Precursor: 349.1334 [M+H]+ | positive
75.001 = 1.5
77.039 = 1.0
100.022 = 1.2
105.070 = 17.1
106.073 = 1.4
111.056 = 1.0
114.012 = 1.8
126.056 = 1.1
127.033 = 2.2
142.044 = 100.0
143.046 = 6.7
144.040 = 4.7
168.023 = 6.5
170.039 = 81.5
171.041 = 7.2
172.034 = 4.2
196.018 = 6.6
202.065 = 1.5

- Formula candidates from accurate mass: C12H23ClF2N2O5 (-0.7 ppm), C16H20N4O3S (+1.5 ppm), C17H21N2O4P (+6.4 ppm), C13H24N4O3S2 (-8.2 ppm); 86 CHNOPSFCl formulas within 10 ppm
- What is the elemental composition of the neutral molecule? C16H20N4O3S
- Label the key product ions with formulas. 170.039 C6H8N3OS+, 168.023 C6H6N3OS+, 142.044 C5H8N3S+, 105.070 C8H9+
- Can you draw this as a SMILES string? COC(=O)CCCc1nnc(NC(=O)NC(C)c2ccccc2)s1
- Best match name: methyl 4-(5-{[(1-phenylethyl)carbamoyl]amino}-1,3,4-thiadiazol-2-yl)butanoate
- Which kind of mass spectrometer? Bruker timsTOF Pro 2
- Energy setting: 40 eV
- Collision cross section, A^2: 184.8
